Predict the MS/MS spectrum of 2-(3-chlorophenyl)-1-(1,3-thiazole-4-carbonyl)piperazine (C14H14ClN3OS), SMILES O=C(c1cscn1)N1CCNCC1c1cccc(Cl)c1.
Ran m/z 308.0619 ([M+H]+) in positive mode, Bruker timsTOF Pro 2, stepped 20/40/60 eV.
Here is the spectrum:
155.0281 <1.00> C6H7N2OS+; 111.9857 <0.46> C4H2NOS+; 111.0019 <0.36> C4H3N2S+; 308.0622 <0.21> C14H15ClN3OS+; 83.9909 <0.07> C3H2NS+; 291.0357 <0.03> C14H12ClN2OS+; 290.0521 <0.03> C14H13ClN3S+
